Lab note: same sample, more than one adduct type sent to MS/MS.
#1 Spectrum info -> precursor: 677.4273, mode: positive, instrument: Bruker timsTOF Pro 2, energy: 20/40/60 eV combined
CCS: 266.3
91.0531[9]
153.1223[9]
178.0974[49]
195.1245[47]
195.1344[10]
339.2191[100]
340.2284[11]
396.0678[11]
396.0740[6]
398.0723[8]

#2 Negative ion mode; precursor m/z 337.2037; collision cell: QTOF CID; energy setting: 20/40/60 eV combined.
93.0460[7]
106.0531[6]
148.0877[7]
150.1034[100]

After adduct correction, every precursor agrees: 338.2100 from 677.4273 as [2M+H]+; 338.2110 from 337.2037 as [M-H]-.
Formula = C20H26N4O
Fragments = from the [2M+H]+ precursor, 339.2191 C20H27N4O+, 195.1245 C9H15N4O+, 178.0974 C9H12N3O+, 91.0531 C7H7+
Smiles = C1(c2c[nH]cn2)CCN(C(=O)NC(c2ccccc2)C2CCC2)CC1
